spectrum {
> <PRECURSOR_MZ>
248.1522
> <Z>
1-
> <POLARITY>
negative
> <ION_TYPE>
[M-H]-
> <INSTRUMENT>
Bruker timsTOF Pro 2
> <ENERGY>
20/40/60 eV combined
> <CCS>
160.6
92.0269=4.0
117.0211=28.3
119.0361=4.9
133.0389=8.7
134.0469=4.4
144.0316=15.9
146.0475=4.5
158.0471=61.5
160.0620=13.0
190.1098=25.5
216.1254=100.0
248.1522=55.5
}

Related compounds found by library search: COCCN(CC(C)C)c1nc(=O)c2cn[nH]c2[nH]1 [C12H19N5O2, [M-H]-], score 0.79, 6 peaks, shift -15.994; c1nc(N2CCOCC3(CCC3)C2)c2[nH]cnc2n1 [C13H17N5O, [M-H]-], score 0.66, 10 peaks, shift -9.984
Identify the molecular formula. C12H19N5O
NEUTRAL_LOSSES: CH4O (methanol) to 216.1254
Top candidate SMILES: COCCN(CC(C)C)c1ncnc2nc[nH]c12
